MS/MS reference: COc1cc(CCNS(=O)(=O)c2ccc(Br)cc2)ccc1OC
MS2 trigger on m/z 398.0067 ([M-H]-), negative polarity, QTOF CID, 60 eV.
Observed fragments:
Major (> 30 %)	78.919 121.029
Moderate (5–30 %)	93.034 154.951 218.913
Minor (≤ 5 %)	136.051 233.928
Ion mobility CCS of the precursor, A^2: 263.6
